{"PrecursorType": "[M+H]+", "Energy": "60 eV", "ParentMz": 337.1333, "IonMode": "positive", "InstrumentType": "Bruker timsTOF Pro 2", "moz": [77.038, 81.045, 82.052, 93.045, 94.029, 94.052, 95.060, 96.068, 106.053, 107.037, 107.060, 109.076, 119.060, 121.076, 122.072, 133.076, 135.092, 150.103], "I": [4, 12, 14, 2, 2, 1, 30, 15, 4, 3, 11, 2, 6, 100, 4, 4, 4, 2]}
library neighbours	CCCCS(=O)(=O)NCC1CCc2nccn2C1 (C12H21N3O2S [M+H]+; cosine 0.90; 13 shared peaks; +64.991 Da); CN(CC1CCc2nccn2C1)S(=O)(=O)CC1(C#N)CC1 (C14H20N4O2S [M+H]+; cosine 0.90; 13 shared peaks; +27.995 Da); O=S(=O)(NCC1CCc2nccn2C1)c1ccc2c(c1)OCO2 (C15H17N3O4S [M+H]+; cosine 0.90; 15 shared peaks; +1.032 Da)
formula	C15H20N4O3S
precursor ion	C15H21N4O3S+
fragments	121.076 C7H9N2+; 96.068 C5H8N2+; 95.060 C5H7N2+; 82.052 C4H6N2+; 81.045 C4H5N2+
rdbe	8
smiles	S(=O)(=O)(NCC1CCc2nccn2C1)c1ccc(OCC)nc1
